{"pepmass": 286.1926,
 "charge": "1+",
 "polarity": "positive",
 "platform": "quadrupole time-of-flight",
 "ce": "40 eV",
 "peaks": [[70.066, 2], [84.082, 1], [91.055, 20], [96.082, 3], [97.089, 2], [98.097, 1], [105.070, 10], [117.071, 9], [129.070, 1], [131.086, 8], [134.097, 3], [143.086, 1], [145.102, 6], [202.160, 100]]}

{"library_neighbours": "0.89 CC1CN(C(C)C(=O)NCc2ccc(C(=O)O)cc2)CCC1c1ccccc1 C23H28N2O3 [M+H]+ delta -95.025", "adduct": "[M+H]+", "candidate_formulas": "C7H24FN9S (-2.2 ppm), C17H23N3O (+4.2 ppm), C10H20FN9 (+9.7 ppm); 11 CHNOPSFCl formulas within 10 ppm", "formula": "C17H23N3O", "fragments": "202.160 C14H20N+; 105.070 C8H9+; 91.055 C7H7+", "rdbe": "8", "smiles": "Cc1noc(CN2CCCC(C)(c3ccccc3)CC2)n1"}
